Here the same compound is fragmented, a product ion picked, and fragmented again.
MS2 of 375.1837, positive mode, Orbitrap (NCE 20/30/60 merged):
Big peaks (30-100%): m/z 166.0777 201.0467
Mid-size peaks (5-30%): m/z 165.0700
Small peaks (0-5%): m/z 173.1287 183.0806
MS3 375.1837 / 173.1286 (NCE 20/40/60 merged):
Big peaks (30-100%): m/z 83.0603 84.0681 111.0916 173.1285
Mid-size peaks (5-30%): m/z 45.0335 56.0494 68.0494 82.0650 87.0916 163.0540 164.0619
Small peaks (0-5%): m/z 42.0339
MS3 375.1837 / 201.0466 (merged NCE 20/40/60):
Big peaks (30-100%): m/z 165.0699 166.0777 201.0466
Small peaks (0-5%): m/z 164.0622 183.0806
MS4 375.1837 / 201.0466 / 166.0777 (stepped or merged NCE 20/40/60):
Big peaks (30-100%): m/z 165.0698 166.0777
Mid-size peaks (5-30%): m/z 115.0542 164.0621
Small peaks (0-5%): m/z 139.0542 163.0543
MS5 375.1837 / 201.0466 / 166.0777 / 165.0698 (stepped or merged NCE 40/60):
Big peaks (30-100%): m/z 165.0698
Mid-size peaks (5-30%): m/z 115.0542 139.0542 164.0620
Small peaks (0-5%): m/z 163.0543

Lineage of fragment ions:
C21H28ClN2O2+, minus C13H11Cl gives C8H17N2O2+
C21H28ClN2O2+, minus C8H18N2O2 gives C13H10Cl+, minus Cl gives C13H10+, minus H gives C13H9+
Q: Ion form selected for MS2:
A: [M+H]+
Q: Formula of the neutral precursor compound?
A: C21H27ClN2O2
Q: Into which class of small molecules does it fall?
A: Benzene and substituted derivatives / Diphenylmethanes
Q: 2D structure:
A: C(CO)OCCN1CCN(C(c2ccccc2)c2ccc(Cl)cc2)CC1
Q: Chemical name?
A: hydroxyzine
